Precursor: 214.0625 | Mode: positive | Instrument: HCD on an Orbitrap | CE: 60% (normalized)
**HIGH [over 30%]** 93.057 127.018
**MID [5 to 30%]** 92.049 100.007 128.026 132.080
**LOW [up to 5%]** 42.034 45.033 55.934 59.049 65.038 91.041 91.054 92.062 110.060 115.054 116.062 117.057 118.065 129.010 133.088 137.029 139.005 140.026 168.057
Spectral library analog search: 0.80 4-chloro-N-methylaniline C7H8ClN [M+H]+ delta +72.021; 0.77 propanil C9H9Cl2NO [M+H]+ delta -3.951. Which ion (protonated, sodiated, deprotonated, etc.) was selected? [M+H]+. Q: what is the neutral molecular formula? C10H12ClNO2. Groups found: carboxylic acid; aniline nitrogen; benzene ring; aryl chloride. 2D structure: CC(C)(Nc1ccc(Cl)cc1)C(=O)O.
